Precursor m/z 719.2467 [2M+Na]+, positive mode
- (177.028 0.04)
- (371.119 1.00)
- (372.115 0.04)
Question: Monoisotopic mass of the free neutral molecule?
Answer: 348.1285
Question: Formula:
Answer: C18H18F2N2O3
Question: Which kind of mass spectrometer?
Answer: Bruker timsTOF Pro 2
Question: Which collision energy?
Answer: 40 eV
Question: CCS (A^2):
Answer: 248.7
